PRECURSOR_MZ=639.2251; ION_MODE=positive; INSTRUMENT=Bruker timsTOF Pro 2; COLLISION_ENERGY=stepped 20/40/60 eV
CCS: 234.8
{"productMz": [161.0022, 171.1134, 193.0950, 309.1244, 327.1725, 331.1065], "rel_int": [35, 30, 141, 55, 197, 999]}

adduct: [2M+Na]+
neutral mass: 308.1172
formula: C15H17FN2O4
rdbe: 8
smiles: CCCN(C(=O)c1c(O)cccc1F)C1CC(=O)N(C)C1=O
